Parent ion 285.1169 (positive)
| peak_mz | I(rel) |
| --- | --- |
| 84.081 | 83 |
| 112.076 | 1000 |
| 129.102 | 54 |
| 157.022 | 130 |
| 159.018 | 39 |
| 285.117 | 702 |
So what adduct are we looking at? [M+H]+
Neutral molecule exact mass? 284.1092
Chemical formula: C14H18ClFN2O
Can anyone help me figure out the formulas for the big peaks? 157.022 C8H7ClF+; 129.102 C6H13N2O+; 112.076 C6H10NO+; 84.081 C5H10N+
Notable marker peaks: 84.081 = tetrahydropyridinium (piperidine type)
Translate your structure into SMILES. C(=O)(NC(C)c1ccc(Cl)c(F)c1)C1CCNCC1
Instrument: Bruker timsTOF Pro 2
Which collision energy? 20 eV
CCS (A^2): 171.1
